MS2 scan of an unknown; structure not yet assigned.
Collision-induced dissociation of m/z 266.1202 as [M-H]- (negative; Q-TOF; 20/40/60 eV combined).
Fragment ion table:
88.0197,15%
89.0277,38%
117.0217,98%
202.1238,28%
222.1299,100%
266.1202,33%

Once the [M-H]- adduct is accounted for, M = 266.1202 + 1.0073 = 267.1275 Da.
Elemental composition C14H18FNO3 (+1.5 ppm, RDBE 6), picked from 16 formulas within 10 ppm.
Given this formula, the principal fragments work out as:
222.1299 C13H17FNO-, loss of carbon dioxide (CO2)
202.1238 C13H16NO-, loss of CHFO2
117.0217 C7H3NO-, loss of C7H14FO2
Proposed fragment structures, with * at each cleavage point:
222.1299 *c1ccc(C(=O)NC(C)(CC)CC)c(F)c1
202.1238 *c1ccc(C(=O)NC(C)(CC)CC)c(*)c1
Annotation: CCC(C)(CC)NC(=O)c1ccc(C(=O)O)cc1F, C14H18FNO3
